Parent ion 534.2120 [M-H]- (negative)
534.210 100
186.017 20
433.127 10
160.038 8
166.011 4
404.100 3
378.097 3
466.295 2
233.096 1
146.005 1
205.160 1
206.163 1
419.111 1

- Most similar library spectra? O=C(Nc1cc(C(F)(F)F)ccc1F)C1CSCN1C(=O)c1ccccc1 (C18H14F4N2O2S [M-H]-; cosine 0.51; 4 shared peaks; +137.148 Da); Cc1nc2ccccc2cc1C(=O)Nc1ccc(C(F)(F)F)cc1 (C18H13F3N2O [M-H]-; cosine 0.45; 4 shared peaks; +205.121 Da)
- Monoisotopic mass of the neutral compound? 535.2195
- Deduce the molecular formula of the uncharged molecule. C29H28F3N5O2
- Functional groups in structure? amide; tertiary amine; benzene ring; morpholine; pyrimidine; trifluoromethyl
- In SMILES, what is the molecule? Cc1ccc(C(=O)Nc2cccc(C(F)(F)F)c2)cc1-c1ccc2nc(NCCN3CCOCC3)ncc2c1
- What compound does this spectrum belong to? AMG-47a
- MS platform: Orbitrap ID-X
- Which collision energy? merged NCE 20/60
